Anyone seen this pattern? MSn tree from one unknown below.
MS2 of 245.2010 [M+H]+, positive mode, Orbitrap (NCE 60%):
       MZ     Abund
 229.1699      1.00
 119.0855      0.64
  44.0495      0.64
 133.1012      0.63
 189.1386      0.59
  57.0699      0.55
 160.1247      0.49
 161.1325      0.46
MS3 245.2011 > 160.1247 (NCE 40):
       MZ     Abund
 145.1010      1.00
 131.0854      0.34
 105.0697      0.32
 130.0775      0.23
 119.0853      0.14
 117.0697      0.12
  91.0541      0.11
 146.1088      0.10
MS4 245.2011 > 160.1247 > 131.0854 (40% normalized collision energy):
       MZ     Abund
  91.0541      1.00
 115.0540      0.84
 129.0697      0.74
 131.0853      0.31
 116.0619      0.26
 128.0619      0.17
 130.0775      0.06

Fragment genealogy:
C16H25N2+ -(C4H9N2)-> C12H16+ -(C2H5)-> C10H11+
{"formula": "C16H24N2", "class": "Phenylpropanes", "smiles": "Cc1cc(C(C)(C)C)cc(C)c1CC1=NCCN1", "name": "xylometazoline"}
